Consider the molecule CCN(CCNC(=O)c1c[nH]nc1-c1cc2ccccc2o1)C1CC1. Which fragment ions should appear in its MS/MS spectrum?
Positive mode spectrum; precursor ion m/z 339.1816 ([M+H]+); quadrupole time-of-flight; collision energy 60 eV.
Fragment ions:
128.051 [26] | 155.050 [43] | 155.062 [49] "C10H7N2+" | 156.046 [98] | 182.072 [38] "C11H8N3+" | 184.041 [38] | 210.067 [36] "C12H8N3O+" | 211.052 [100] "C12H7N2O2+"
Ion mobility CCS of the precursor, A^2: 183.9
